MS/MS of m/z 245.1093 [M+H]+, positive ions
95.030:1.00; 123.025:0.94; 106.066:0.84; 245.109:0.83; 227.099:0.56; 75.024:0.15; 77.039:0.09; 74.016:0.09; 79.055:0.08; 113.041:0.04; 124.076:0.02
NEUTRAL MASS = 244.1012
FORMULA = C14H13FN2O
GROUPS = amide; benzene ring; pyridine; aryl fluoride
SMILES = Cc1cccnc1CNC(=O)c1cccc(F)c1
INSTRUMENT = Bruker timsTOF Pro 2
COLLISION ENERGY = 20/40/60 eV combined
